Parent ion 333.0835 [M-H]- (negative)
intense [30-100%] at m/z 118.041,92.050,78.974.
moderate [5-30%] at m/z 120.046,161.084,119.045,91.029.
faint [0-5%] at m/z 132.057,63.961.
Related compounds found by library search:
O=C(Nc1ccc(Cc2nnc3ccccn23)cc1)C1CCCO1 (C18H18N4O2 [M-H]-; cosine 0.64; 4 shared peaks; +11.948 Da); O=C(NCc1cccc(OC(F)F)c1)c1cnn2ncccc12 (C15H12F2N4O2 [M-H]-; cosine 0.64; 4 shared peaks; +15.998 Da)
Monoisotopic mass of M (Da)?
334.0900
Candidate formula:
C15H15FN4O2S
Composition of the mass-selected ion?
C15H14FN4O2S-
Write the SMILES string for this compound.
N#Cc1cccnc1NCCNS(=O)(=O)Cc1ccccc1F
Instrument:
Bruker timsTOF Pro 2
CE:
60 eV
Collision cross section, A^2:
172.7
